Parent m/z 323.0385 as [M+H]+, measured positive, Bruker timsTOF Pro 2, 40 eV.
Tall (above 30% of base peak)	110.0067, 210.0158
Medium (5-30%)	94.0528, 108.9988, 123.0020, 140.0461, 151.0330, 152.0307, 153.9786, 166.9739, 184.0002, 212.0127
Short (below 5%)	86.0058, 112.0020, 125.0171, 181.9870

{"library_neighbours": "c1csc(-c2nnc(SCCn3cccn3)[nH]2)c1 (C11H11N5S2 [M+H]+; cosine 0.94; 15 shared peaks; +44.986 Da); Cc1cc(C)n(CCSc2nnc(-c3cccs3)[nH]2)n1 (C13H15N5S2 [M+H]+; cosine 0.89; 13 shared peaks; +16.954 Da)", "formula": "C11H10N6O2S2", "precursor_ion": "C11H11N6O2S2+", "fragments": "210.0158 C8H8N3S2+; 166.9739 C6H3N2S2+; 123.0020 C5H3N2S+; 110.0067 C5H4NS+; 108.9988 C5H3NS+", "rdbe": "10", "smiles": "O=[N+]([O-])c1cnn(CCSc2nnc(-c3cccs3)[nH]2)c1"}
